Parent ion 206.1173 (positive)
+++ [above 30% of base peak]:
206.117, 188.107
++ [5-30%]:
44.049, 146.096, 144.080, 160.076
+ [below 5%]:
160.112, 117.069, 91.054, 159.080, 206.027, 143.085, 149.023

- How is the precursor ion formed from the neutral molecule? [M+H]+
- Neutral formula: C12H15NO2
- Which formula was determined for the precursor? C12H16NO2+
- Any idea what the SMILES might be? O=C(O)C1CNCC(c2ccccc2)C1
- Instrument: Orbitrap ID-X
- Which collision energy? 20% (normalized)
